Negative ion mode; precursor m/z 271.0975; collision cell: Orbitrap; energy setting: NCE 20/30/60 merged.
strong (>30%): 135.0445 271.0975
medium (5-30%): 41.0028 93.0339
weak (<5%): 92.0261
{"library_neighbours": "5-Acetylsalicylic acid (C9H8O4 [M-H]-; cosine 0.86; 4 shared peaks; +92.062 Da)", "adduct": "[M-H]-", "neutral_mass": "272.1049", "formula": "C16H16O4", "np_class": "Shikimates and Phenylpropanoids; Flavonoids", "groups": "ketone; phenol; methoxy; benzene ring", "smiles": "COc1cc(O)ccc1CCC(=O)c1ccc(O)cc1", "name": "Loureirin C", "main_family": "Asparagaceae"}
